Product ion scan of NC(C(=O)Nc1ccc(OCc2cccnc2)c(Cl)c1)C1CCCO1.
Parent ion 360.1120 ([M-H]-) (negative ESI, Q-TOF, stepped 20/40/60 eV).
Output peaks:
(268.0633, 74) (C15H11ClN3-), (268.0550, 10), (168.9926, 6), (167.9852, 100) (C7H3ClNO2-), (132.0078, 3) (C7H2NO2-)
CCS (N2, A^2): 193.9
